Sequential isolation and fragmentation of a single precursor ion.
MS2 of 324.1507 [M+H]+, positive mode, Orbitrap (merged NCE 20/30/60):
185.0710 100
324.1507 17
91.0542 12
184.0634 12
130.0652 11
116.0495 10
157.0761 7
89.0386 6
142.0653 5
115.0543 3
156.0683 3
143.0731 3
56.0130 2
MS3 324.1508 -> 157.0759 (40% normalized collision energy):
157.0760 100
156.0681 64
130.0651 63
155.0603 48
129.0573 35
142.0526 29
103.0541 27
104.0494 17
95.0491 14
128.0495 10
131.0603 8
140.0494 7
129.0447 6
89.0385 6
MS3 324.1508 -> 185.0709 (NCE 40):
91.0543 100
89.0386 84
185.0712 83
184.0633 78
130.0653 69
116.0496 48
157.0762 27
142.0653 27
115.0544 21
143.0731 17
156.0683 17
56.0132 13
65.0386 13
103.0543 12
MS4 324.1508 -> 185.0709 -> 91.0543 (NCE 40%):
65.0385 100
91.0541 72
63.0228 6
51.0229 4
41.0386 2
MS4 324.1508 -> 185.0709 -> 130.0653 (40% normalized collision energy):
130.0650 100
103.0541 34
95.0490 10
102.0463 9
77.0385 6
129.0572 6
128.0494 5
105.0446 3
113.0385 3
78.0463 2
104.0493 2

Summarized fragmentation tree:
C19H19FN3O+ -(C9H10FNO)-> C10H9N2+
C19H19FN3O+ -(C8H10FN)-> C11H9N2O+ -(C4H2N2O)-> C7H7+
C19H19FN3O+ -(C8H10FN)-> C11H9N2O+ -(C2HNO)-> C9H8N+
FORMULA: C19H18FN3O
CLASS: Ethers
SMILES: Fc1ccccc1CCNCc1cccc(Oc2ncccn2)c1
